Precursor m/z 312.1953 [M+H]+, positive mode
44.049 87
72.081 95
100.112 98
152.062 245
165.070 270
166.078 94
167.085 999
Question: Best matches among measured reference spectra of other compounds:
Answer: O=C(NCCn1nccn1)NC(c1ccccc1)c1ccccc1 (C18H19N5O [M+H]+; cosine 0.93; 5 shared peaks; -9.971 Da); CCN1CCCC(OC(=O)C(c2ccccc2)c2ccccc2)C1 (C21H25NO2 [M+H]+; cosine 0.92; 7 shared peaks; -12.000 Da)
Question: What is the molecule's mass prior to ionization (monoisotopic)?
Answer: 311.1885
Question: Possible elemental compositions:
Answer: C10H23F2N7O2 (-0.3 ppm), C20H25NO2 (-1.6 ppm), C13H25N7S (-3.8 ppm), C14H31Cl2N3 (-4.8 ppm); 12 CHNOPSFCl formulas within 5 ppm
Question: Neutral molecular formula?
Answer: C20H25NO2
Question: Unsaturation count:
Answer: 9
Question: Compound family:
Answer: Benzenoids > Benzene and substituted derivatives > Diphenylmethanes
Question: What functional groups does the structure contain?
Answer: ester, tertiary amine, benzene ring
Question: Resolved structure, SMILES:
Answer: CCN(CC)CCOC(=O)C(c1ccccc1)c1ccccc1
Question: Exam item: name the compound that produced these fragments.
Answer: adiphenine
Question: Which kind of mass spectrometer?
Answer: Orbitrap ID-X
Question: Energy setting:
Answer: 60% (normalized)
